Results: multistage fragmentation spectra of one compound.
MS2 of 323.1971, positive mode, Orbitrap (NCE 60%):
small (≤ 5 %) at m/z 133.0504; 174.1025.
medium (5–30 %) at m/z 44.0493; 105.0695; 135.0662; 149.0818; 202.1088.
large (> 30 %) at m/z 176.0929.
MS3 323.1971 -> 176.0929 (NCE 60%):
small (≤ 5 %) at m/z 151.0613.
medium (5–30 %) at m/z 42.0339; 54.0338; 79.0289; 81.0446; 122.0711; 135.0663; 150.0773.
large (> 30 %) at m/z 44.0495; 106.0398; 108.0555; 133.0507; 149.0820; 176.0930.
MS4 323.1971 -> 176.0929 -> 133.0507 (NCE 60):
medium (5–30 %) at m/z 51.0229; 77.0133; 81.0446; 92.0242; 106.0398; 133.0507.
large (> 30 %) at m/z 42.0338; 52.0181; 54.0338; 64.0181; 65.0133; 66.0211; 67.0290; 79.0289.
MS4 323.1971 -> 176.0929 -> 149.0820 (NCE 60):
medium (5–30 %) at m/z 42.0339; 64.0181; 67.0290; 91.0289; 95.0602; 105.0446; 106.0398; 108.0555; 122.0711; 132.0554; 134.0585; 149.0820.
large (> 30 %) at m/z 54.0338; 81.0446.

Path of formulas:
C18H23N6+ -(C10H13N)-> C8H10N5+ -(C2H5N)-> C6H5N4+
C18H23N6+ -(C10H13N)-> C8H10N5+ -(CHN)-> C7H9N4+
- Determine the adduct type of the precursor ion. [M+H]+
- Formula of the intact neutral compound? C18H22N6
- Structure, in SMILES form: Cn1cnc2c(N3CCN(CCc4ccccc4)CC3)ncnc21
